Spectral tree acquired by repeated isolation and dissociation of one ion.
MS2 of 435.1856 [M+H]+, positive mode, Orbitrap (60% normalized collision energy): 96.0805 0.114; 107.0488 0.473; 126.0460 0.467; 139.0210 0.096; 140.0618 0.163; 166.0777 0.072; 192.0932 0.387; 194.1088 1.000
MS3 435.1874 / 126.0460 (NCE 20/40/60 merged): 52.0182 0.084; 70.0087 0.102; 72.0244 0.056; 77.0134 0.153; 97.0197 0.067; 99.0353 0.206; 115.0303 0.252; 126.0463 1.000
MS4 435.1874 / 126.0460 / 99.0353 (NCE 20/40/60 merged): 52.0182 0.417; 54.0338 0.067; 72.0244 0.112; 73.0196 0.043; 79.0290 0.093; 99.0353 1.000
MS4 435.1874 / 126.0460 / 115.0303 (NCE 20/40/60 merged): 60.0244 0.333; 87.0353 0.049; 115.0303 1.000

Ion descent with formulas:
C21H28FN4O3S+, minus C16H23NO3S gives C5H5FN3+, minus CHN gives C4H4FN2+
1. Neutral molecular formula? C21H27FN4O3S
2. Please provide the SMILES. CC(C)S(=O)(=O)c1ccc(CC(=O)NCC2CCN(c3ncc(F)cn3)CC2)cc1
